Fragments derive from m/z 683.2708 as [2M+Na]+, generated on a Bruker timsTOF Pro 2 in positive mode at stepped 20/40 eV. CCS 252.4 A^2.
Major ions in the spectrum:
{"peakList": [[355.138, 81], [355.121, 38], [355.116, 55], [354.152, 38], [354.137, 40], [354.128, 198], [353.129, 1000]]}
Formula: C18H22N2O2S
